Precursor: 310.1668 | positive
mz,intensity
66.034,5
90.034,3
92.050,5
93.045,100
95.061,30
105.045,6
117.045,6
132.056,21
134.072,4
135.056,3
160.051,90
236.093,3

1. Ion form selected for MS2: [M+H]+
2. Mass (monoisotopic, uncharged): 309.1590
3. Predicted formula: C17H19N5O
4. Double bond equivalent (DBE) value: 11
5. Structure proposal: Cc1cnc(C(=O)Nc2nc3ccccc3n2C(C)(C)C)cn1
6. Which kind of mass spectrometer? Bruker timsTOF Pro 2
7. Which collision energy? 60 eV
8. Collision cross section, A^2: 172.3
